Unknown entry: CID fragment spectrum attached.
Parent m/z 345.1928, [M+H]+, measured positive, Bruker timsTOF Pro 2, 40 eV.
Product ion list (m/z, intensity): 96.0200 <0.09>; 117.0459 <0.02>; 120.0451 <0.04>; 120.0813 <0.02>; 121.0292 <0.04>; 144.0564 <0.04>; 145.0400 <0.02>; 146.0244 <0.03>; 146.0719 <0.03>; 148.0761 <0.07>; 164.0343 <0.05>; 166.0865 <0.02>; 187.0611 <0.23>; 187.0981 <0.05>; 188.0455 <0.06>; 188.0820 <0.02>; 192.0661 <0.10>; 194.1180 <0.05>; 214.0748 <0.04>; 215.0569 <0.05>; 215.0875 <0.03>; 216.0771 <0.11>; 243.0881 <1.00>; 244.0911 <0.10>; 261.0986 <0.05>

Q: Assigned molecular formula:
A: C18H24N4O3
Q: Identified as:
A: ethyl 3-(N-ethyl-1-tert-butyl-1H-1,2,4-triazole-3-amido)benzoate
Q: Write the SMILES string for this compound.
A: CCOC(=O)c1cccc(N(CC)C(=O)c2ncn(C(C)(C)C)n2)c1
